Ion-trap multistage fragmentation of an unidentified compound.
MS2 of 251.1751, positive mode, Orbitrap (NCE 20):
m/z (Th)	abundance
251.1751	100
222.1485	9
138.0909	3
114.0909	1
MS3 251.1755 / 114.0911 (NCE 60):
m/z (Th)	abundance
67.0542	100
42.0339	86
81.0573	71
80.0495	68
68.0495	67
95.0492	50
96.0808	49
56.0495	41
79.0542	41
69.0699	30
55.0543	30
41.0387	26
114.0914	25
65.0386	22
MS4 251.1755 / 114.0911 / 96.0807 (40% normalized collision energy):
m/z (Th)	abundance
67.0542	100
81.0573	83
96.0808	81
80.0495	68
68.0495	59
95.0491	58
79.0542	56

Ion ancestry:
C14H23N2O2+, minus C8H11NO gives C6H12NO+, minus H2O gives C6H10N+
Q: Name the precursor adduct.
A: [M+H]+
Q: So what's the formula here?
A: C14H22N2O2
Q: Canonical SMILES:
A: O=C(C1CC12CCNCC2)N1CC2CCC(C1)O2
